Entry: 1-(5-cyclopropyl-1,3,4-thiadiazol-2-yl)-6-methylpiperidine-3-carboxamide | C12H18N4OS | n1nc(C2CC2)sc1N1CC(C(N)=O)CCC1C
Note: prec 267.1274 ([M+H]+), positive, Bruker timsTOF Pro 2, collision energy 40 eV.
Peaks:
68.050 = 6% <C4H6N+>; 77.039 = 6% <C6H5+>; 79.054 = 34% <C6H7+>; 81.070 = 65% <C6H9+>; 108.081 = 9% <C7H10N+>;
109.065 = 16% <C7H9O+>; 125.017 = 33% <C5H5N2S+>; 126.091 = 9% <C7H12NO+>; 142.044 = 12% <C5H8N3S+>; 143.028 = 100%;
154.044 = 31% <C6H8N3S+>; 168.023 = 10% <C6H6N3OS+>; 168.059 = 6% <C7H10N3S+>; 180.059 = 8% <C8H10N3S+>; 222.106 = 9% <C11H16N3S+>;
250.102 = 21% <C12H16N3OS+>
